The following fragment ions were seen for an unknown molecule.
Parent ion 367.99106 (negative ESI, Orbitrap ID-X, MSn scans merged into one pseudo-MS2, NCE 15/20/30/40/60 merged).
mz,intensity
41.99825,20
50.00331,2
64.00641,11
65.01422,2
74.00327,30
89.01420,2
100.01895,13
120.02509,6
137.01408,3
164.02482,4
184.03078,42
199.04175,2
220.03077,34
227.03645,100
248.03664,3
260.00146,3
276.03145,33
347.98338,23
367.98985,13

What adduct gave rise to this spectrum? [M-H]-. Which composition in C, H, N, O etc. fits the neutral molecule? C14H7Cl2F2N5O. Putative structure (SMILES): c1(Nc2c(F)cccc2F)cc(-n2ncc(Cl)c(Cl)c2=O)ncn1.
